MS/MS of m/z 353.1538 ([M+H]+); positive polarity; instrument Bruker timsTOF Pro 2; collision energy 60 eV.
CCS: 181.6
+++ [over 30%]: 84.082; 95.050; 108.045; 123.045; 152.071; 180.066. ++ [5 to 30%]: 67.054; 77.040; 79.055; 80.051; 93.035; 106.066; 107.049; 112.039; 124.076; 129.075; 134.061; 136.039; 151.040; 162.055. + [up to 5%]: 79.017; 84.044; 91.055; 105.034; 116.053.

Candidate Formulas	C17H24N2O4S (+2.4 ppm), C22H21FO3 (-2.7 ppm), C10H19ClF2N10 (+4.1 ppm), C21H16N6 (+8.2 ppm), C20H18F2N4 (-9.7 ppm); 70 CHNOPSFCl formulas within 10 ppm
Formula	C17H24N2O4S
Name	2-{3,5-dioxo-10-oxa-4-azatricyclo[5.2.1.0,2,6]decan-4-yl}-N-[2-(ethylsulfanyl)cyclopentyl]acetamide
Smiles	O=C1C2C3CCC(O3)C2C(=O)N1CC(=O)NC1CCCC1SCC
